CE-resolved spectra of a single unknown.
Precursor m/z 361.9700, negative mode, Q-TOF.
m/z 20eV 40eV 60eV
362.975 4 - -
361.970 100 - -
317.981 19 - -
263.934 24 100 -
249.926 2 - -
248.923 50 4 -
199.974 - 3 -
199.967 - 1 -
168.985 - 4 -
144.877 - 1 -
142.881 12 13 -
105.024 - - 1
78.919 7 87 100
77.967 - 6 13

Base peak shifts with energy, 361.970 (C12H13BrNO5S-) first, then 78.919 (Br-) at the top of the ramp.
adduct	[M-H]-
fragments	317.981 C11H13BrNO3S-; 263.934 C7H7BrNO3S-; 248.923 C7H6BrO3S-; 78.919 Br-; 77.967 NO2S-
formula	C12H14BrNO5S
smiles	COc1ccc(Br)c(S(=O)(=O)NC2CC(C(=O)O)C2)c1
